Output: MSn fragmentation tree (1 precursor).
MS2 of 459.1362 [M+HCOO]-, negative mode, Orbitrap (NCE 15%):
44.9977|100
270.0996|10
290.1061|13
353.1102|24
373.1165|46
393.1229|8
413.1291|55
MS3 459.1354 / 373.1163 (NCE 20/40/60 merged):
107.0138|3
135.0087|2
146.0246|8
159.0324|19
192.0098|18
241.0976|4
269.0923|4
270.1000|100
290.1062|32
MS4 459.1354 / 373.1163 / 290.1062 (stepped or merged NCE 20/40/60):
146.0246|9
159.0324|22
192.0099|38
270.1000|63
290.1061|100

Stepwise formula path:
C18H21F6N2O5-, minus CH4F2O2 gives C17H17F4N2O3-, minus C2H2F3 gives C15H15FN2O3-
Give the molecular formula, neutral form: C17H20F6N2O3
Name: flecainide
Canonical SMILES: FC(F)(F)COc1ccc(OCC(F)(F)F)c(C(=O)NCC2CCCCN2)c1
